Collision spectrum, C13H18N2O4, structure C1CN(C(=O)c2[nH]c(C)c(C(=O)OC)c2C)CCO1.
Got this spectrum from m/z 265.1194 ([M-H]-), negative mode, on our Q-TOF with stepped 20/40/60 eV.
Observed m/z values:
strong (>30%): 152.0719 196.0618 265.1197
medium (5-30%): 92.0509 93.0584 137.0483 151.0632
weak (<5%): 122.0611 221.0934 235.1088 247.1089
Collision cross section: 164.2
